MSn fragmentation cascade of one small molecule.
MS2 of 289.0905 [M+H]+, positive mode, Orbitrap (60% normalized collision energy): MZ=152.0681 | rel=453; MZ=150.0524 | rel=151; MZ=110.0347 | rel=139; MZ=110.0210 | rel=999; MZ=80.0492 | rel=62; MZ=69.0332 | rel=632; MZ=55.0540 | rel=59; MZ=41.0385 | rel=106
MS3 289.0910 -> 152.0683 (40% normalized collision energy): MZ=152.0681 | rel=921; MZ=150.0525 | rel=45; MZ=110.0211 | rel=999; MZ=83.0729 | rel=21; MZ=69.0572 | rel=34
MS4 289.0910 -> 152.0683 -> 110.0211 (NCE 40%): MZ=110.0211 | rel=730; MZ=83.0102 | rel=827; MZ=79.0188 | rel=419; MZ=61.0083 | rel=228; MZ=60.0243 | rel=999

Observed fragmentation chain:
C11H12F3N4O2+ -(C5H3N3O2)-> C6H9F3N+ -(C3H6)-> C3H3F3N+
formula	C11H11F3N4O2
smiles	FC(F)(F)CN1CCC(c2nc(-c3cocn3)no2)C1
